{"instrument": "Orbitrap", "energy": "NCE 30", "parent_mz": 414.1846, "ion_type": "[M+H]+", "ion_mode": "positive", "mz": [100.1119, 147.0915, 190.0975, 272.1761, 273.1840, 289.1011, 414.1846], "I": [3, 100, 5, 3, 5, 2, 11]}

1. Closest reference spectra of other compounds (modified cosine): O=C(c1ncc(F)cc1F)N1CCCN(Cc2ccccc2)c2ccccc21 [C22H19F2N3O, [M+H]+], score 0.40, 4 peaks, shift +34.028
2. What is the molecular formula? C22H27N3O3S
3. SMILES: O=C(Nc1ccc2c(c1)CCCN2S(=O)(=O)c1ccccc1)NC1CCCCC1
